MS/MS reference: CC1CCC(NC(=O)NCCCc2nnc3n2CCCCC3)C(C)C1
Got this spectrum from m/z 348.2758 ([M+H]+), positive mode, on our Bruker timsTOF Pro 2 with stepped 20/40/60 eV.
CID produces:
122.0722 ... 84
123.0800 ... 67
136.0880 ... 63
178.1350 ... 193
195.1610 ... 54
221.1404 ... 1000
348.2760 ... 132
